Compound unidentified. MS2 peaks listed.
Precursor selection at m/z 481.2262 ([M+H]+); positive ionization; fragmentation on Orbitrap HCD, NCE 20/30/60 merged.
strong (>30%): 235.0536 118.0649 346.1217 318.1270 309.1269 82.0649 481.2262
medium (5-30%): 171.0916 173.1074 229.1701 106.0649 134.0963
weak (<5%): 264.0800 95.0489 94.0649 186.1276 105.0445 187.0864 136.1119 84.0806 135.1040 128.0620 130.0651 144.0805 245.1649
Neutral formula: C26H32N4O3S. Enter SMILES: Cc1cc(C)c(NC(=O)C2CCN(S(=O)(=O)c3c(C)nn(-c4ccccc4)c3C)CC2)c(C)c1. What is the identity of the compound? 1-[(3,5-DIMETHYL-1-PHENYL-1H-PYRAZOL-4-YL)SULFONYL]-N-(2,4,6-TRIMETHYLPHENYL)PIPERIDINE-4-CARBOXAMIDE.
